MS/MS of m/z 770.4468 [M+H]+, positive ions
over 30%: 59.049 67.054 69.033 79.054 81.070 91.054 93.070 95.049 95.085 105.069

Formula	C43H63NO11
Rdbe	13
Class	Phenylpropanoids and polyketides > Macrolides and analogues > Milbemycins
Smiles	COC1CC(OC2C(C)=CCC3CC(CC4(CCC(C)C(C5CCCCC5)O4)O3)OC(=O)C3C=C(C)C(=NO)C4OCC(=CC=CC2C)C34O)OC(C)C1O
Name	selamectin
Instrument	Orbitrap ID-X
Collision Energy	NCE 60
